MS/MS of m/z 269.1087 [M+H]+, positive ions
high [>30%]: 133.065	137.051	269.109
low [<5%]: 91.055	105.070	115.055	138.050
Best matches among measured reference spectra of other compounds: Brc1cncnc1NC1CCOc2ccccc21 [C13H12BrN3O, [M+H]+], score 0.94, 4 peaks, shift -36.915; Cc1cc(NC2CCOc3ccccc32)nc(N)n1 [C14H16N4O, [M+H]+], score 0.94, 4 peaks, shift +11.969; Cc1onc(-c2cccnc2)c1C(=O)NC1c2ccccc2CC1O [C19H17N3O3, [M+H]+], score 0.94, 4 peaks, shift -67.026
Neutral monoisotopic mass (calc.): 268.1012
Formula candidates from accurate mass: C16H13FN2O (+0.9 ppm), C12H22Cl2O2 (+6.5 ppm), C11H22ClO3P (+7.1 ppm); 24 CHNOPSFCl formulas within 10 ppm
Formula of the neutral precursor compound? C16H13FN2O
rdbe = 11
Structure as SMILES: c1cccc2c1C(Nc1ccc(C#N)cc1F)C(O)C2
Which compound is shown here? 3-fluoro-4-{[(1R,2S)-2-hydroxy-2,3-dihydro-1H-inden-1-yl]amino}benzonitrile
Instrument: Bruker timsTOF Pro 2
Energy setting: 20 eV
Collision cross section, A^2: 165.7
